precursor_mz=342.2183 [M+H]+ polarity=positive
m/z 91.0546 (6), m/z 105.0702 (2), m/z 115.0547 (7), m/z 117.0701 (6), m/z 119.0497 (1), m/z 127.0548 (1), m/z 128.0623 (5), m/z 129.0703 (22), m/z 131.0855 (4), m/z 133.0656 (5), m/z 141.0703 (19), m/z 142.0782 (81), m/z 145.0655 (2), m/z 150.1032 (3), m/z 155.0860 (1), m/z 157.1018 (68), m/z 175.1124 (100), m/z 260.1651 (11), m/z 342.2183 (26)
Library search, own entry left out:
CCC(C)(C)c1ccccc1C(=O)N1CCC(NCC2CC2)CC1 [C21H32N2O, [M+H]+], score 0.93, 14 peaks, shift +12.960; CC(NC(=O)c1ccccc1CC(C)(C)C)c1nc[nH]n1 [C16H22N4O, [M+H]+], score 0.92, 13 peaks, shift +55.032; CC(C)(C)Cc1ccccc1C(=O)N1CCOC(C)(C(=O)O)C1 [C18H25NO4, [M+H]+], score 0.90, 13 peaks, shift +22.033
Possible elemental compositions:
C20H27N3O2 (+2.0 ppm), C16H33ClFNO3 (-6.7 ppm), C17H31N3O2S (-7.8 ppm), C17H28F5N (-9.3 ppm); 30 CHNOPSFCl formulas within 10 ppm
Formula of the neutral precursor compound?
C20H27N3O2
Determine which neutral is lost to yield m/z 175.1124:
C8H13N3O
Present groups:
amide, benzene ring, pyrazole
Connectivity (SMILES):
CCC(C)(C)c1ccccc1C(=O)NC1CCOC1c1cnn(C)c1
MS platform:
Bruker timsTOF Pro 2
CE:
20/40/60 eV combined
Collision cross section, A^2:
191.5
